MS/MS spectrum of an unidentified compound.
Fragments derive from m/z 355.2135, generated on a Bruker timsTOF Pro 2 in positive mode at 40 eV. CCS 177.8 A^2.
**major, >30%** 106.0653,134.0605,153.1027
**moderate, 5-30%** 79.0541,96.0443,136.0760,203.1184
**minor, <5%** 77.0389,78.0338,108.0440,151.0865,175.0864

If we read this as [M+H]+, the neutral should be 355.2135 - 1.0073 = 354.2062 Da.
Q: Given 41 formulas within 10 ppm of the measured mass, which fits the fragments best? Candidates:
C17H27FN4O3 -1.4 ppm, 100%
C20H26N4O2 +1.8 ppm, 100%
C18H31N2O3P -2.8 ppm, 100%
Tied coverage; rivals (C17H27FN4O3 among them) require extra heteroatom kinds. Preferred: C20H26N4O2, +1.8 ppm, RDBE 10.
Peak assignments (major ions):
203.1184 C12H15N2O+, loss of C8H12N2O
153.1027 C8H13N2O+, loss of C12H14N2O
134.0605 C8H8NO+, loss of C12H19N3O
106.0653 C7H8N+, loss of C13H19N3O2
96.0443 C5H6NO+, loss of C15H21N3O
Which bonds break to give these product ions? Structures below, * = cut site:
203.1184 *C1CCN(C(=O)c2cc[nH]c2C2CC2)C1
153.1027 *Oc1ccnc(CN(C)C)c1
134.0605 *C(=O)c1cc[nH]c1C1CC1
106.0653 *c1cc[nH]c1C1CC1
Solution: [(4-{[1-(2-cyclopropyl-1H-pyrrole-3-carbonyl)pyrrolidin-3-yl]oxy}pyridin-2-yl)methyl]dimethylamine (C20H26N4O2), SMILES CN(C)Cc1cc(OC2CCN(C(=O)c3cc[nH]c3C3CC3)C2)ccn1.
The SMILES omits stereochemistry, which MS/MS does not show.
